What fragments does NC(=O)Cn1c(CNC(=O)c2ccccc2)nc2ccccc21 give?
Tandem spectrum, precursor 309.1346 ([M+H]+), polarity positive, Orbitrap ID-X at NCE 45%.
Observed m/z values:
77.0382 64 <C6H5+>
95.0488 41
105.0331 1000 <C7H5O+>
131.0601 683 <C8H7N2+>
160.0868 141 <C9H10N3+>
176.0819 20 <C9H10N3O+>
188.0819 30 <C10H10N3O+>
